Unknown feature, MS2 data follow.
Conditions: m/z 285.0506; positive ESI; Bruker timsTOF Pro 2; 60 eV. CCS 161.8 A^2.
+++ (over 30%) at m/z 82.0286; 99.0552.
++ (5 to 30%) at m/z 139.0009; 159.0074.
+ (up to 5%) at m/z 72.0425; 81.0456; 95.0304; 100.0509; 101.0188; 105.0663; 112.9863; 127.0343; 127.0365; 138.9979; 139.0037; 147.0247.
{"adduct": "[M+H]+", "formula": "C12H10F2N2O2S", "smiles": "Cc1cc(NC(=O)CSc2ccc(F)c(F)c2)on1"}
